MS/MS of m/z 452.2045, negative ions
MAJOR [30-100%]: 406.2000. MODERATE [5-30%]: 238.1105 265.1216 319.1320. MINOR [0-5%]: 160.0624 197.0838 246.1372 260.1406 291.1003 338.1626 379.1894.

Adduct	[M+HCOO]-
Formula	C21H25N7O2
Fragments	406.2000 C21H24N7O2-, 319.1320 C17H15N6O-, 265.1216 C14H13N6-
Neutral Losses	CH2O2 (formic acid from the adduct) to 406.2000
Name	3-(morpholin-4-yl)-N-[3-({[6-(1H-pyrazol-1-yl)pyrazin-2-yl]amino}methyl)phenyl]propanamide
Smiles	O=C(CCN1CCOCC1)Nc1cccc(CNc2cncc(-n3cccn3)n2)c1
Instrument	Bruker timsTOF Pro 2
Collision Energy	40 eV
Ccs	216.1
